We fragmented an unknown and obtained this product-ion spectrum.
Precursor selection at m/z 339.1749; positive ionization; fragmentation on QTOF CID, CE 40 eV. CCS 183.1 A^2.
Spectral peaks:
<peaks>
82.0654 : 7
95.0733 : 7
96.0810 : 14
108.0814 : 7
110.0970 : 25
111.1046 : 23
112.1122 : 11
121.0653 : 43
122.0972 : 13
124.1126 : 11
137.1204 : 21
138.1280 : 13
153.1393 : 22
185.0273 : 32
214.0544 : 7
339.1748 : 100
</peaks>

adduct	[M+H]+
neutral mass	338.1664
precursor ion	C17H27N2O3S+
fragments	185.0273 C8H9O3S+, 153.1393 C9H17N2+, 121.0653 C8H9O+, 111.1046 C7H13N+, 110.0970 C7H12N+
formula	C17H26N2O3S
rdbe	6
groups	tertiary amine; sulfonamide; benzene ring; piperidine; pyrrolidine
smiles	c1ccc(S(=O)(=O)N2CCC3(CCCN(C)C3)C2)cc1OCC
name	2-(3-ethoxybenzenesulfonyl)-7-methyl-2,7-diazaspiro[4.5]decane
